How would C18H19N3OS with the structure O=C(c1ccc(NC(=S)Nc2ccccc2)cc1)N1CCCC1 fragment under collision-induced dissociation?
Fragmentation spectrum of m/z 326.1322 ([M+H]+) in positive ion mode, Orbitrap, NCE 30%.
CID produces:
[94.065, 4]
[98.060, 2]
[120.044, 3]
[137.005, 3]
[162.001, 18]
[191.118, 7]
[208.079, 9]
[233.074, 100]
[326.134, 8]
